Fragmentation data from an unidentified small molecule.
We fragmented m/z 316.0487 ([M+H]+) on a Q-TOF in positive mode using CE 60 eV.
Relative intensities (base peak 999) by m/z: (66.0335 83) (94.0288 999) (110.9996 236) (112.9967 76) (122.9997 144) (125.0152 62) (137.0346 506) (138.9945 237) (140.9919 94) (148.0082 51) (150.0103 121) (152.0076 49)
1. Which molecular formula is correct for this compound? C15H10ClN3O3
2. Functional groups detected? amide; phenol; benzene ring; pyridine; aryl chloride
3. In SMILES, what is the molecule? O=C(Nc1ncccc1O)c1cc(-c2ccccc2Cl)on1
